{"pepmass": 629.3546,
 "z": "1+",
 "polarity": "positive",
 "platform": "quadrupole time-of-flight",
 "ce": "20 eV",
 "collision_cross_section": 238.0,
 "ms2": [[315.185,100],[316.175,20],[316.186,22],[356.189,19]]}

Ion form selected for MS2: [2M+H]+. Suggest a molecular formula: C17H22N4O2.
